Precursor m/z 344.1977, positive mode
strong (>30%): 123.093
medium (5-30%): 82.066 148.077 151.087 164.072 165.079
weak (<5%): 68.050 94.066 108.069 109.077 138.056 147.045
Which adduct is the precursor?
[M+H]+
Which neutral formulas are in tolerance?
C11H27ClFN7O2 (+1.6 ppm), C19H25N3O3 (+2.4 ppm), C12H22FN9O2 (+6.9 ppm), C16H26F5NO (-8.8 ppm); 39 CHNOPSFCl formulas within 10 ppm
MolecularFormula:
C19H25N3O3
What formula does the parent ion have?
C19H26N3O3+
Name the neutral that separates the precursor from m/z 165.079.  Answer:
C10H15N2O
Groups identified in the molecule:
amide, benzene ring, pyrazole
What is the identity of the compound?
N-(5-ethoxy-2-methyl-2,3-dihydro-1-benzofuran-6-yl)-2-(1,3,5-trimethyl-1H-pyrazol-4-yl)acetamide
Predicted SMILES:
CCOc1cc2c(cc1NC(=O)Cc1c(C)nn(C)c1C)OC(C)C2
Instrument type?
Bruker timsTOF Pro 2
CE:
60 eV
Collision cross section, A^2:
194.5
